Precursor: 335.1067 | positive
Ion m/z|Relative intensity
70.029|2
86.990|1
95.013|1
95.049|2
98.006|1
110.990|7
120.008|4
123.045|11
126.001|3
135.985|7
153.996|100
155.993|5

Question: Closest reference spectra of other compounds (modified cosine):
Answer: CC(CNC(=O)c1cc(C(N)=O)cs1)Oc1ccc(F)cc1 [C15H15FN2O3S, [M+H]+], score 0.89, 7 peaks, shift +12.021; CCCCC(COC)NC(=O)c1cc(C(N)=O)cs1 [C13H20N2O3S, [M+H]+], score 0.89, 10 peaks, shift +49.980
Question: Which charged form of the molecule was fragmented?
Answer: [M+H]+
Question: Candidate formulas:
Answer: C16H18N2O4S (+2.1 ppm), C10H20F2N2O6S (-4.8 ppm), C8H23ClN6O2S2 (-5.4 ppm), C10H21Cl2FN4O3 (+5.8 ppm), C7H17F3N8S2 (+7.3 ppm); 88 CHNOPSFCl formulas within 10 ppm
Question: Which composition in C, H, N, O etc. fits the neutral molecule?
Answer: C16H18N2O4S
Question: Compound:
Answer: N2-[5-methoxy-2-(propan-2-yloxy)phenyl]thiophene-2,4-dicarboxamide
Question: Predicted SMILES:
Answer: COc1ccc(OC(C)C)c(NC(=O)c2cc(C(N)=O)cs2)c1
Question: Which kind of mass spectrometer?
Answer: Bruker timsTOF Pro 2
Question: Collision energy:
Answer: 40 eV
Question: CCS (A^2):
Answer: 180.2
